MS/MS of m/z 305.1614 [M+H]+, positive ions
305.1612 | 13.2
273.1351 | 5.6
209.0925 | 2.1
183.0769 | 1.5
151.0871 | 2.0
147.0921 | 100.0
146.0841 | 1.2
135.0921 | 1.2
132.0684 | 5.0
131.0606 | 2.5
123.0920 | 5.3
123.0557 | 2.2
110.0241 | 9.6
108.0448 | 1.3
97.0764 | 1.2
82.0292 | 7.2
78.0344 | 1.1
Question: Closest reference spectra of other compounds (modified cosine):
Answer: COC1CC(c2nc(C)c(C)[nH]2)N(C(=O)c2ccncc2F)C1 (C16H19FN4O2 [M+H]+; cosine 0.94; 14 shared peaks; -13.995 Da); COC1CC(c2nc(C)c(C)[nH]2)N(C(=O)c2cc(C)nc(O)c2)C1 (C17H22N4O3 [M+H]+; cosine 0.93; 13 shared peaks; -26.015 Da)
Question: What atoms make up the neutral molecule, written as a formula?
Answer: C15H20N4O3
Question: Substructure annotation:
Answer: amide; methoxy; pyrrolidine; imidazole
Question: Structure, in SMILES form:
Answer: COC1CC(c2nc(C)c(C)[nH]2)N(C(=O)c2ocnc2C)C1
Question: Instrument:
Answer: Bruker timsTOF Pro 2
Question: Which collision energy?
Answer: 20/40/60 eV combined
Question: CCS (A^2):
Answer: 174.7
